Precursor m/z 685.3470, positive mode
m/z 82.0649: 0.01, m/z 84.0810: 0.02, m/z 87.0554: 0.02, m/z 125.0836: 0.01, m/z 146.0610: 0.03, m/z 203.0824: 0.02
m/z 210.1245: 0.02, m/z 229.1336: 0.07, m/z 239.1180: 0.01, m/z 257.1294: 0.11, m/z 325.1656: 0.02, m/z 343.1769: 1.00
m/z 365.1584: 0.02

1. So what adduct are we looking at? [2M+H]+
2. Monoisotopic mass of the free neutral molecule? 342.1692
3. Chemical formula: C18H22N4O3
4. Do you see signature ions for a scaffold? 84.0810 = tetrahydropyridinium (piperidine type)
5. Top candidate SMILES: N#CCc1ccc(OCC(=O)N2CCC(N3CCNC3=O)CC2)cc1
6. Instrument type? Bruker timsTOF Pro 2
7. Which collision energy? 20/40/60 eV combined
8. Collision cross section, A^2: 244.4
